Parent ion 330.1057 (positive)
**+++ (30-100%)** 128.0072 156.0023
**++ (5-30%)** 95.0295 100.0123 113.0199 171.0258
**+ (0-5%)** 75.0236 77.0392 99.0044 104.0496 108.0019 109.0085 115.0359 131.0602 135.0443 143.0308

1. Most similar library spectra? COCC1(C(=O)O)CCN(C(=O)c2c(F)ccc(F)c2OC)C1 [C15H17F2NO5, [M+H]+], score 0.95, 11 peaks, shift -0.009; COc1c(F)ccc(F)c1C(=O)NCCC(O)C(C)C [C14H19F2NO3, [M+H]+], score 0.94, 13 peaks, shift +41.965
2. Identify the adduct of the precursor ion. [M+H]+
3. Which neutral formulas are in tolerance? C13H25Cl2NO2S (+0.4 ppm), C11H21ClFN3O3S (+2.4 ppm), C17H13F2N3O2 (+2.6 ppm), C10H21FN3O4PS (+3.0 ppm); 63 CHNOPSFCl formulas within 10 ppm
4. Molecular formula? C17H13F2N3O2
5. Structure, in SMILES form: COc1c(F)ccc(F)c1C(=O)Nc1cnn(-c2ccccc2)c1
6. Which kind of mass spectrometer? Bruker timsTOF Pro 2
7. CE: 60 eV
8. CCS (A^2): 178.4
